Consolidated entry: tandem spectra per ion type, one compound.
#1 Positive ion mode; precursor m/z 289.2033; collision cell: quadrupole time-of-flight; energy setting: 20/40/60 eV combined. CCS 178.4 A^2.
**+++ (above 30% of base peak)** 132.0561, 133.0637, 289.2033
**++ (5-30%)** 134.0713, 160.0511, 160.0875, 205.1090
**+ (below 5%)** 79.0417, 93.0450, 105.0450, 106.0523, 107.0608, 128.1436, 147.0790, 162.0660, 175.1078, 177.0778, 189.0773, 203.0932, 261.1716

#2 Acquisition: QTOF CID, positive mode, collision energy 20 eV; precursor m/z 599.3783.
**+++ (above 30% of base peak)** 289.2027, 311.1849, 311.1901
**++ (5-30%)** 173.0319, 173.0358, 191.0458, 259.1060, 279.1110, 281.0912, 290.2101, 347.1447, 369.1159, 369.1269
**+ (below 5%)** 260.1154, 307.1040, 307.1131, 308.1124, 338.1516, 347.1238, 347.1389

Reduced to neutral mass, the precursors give 288.1960 from 289.2033 as [M+H]+, 288.1945 from 599.3783 as [2M+Na]+.
Formula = C16H24N4O
Fragments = from the [2M+Na]+ precursor, 311.1849 C16H24N4NaO+
Smiles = CCC(CC)CN(CC)C(=O)c1ccc2ncn(C)c2n1
